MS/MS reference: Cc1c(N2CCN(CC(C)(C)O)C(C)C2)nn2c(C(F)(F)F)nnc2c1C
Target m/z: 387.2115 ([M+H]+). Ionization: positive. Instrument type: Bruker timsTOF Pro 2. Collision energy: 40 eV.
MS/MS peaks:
298.129:1.000;369.203:0.959;312.132:0.294;258.097:0.172;98.097:0.144;201.127:0.139;272.113:0.101;175.124:0.090;270.122:0.082;270.097:0.069;297.108:0.054;278.122:0.051;311.124:0.048;228.077:0.045;186.104:0.044;256.081:0.043
